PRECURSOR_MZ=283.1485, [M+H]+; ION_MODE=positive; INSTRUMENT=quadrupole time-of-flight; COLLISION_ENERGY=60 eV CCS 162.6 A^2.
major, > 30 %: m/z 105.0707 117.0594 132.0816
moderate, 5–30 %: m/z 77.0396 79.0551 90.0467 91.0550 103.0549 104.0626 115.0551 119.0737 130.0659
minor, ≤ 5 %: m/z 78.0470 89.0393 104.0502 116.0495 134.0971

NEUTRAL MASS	282.1402
PRECURSOR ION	C14H23N2O2S+
FRAGMENTS	132.0816 C9H10N+; 130.0659 C9H8N+; 115.0551 C9H7+; 105.0707 C8H9+; 104.0626 C8H8+; 103.0549 C8H7+; 91.0550 C7H7+; 77.0396 C6H5+
DIAGNOSTIC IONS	91.0550 = benzyl/tropylium; 77.0396 = phenyl
FORMULA	C14H22N2O2S
RDBE	5
GROUPS	sulfonamide, benzene ring
SMILES	CC(C)C(C)NS(=O)(=O)N1CCc2ccccc2C1
